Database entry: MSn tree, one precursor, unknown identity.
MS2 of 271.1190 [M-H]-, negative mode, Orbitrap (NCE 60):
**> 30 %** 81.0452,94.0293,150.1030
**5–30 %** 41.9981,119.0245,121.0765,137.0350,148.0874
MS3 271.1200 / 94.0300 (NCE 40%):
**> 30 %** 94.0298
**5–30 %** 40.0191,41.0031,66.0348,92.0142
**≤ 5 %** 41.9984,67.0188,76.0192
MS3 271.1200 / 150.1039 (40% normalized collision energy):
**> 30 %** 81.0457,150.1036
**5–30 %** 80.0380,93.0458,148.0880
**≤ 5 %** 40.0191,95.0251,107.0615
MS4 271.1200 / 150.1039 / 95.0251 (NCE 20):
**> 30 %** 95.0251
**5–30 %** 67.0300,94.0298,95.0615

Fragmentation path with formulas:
C14H15N4O2-, minus C9H11N3O gives C5H4NO-
C14H15N4O2-, minus C6H3NO2 gives C8H12N3-
Which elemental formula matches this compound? C14H16N4O2. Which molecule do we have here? 3-[3-(1H-pyrazol-5-yl)piperidine-1-carbonyl]pyridin-2-ol. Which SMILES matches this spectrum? O=C(c1ccc[nH]c1=O)N1CCCC(c2ccn[nH]2)C1.
